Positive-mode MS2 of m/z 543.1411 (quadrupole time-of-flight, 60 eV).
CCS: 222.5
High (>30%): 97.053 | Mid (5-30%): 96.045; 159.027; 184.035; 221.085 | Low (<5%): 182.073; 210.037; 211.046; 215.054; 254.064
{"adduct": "[2M+H]+", "neutral_mass": "271.0667", "formula": "C15H13NO2S", "name": "5-methyl-2-[(naphthalene-2-sulfinyl)methyl]-1,3-oxazole", "smiles": "Cc1cnc(CS(=O)c2ccc3ccccc3c2)o1"}
